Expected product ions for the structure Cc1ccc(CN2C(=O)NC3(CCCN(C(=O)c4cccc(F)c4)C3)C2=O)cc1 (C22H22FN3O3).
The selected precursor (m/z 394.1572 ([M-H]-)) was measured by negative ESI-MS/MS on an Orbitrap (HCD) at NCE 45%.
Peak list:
41.998 999 CNO-
44.998 116
95.029 44 C6H4F-
138.035 29
152.051 64
202.066 246
215.081 31 C12H11N2O2-
243.112 37 C14H15N2O2-
